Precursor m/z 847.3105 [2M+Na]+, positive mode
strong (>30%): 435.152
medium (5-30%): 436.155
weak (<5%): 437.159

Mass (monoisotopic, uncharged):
412.1610
Empirical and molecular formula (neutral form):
C20H23F3N2O4
Elemental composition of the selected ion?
C40H46F6N4NaO8+
Instrument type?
Bruker timsTOF Pro 2
Which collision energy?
20/40/60 eV combined
CCS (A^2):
275.5
